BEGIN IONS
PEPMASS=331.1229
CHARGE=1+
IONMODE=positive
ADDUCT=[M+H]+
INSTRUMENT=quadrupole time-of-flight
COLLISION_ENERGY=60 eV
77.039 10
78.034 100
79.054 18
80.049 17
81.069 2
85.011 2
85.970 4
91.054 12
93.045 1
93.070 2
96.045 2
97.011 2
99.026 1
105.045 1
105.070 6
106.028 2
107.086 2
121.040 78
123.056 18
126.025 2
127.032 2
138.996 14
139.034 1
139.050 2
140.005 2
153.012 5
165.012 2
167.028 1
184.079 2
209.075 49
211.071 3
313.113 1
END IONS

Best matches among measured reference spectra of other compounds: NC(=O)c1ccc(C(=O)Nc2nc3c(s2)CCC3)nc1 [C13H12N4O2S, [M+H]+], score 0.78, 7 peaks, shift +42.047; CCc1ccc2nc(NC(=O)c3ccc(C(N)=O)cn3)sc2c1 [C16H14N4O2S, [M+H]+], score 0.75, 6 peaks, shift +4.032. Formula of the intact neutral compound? C16H18N4O2S. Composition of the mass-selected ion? C16H19N4O2S+. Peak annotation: 209.075 C10H13N2OS+, 121.040 C6H5N2O+, 78.034 C5H4N+. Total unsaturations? 10. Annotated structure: NC(=O)c1ccc(C(=O)Nc2nc3c(s2)CCCCCC3)nc1. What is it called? N2-{4H,5H,6H,7H,8H,9H-cycloocta[d][1,3]thiazol-2-yl}pyridine-2,5-dicarboxamide.
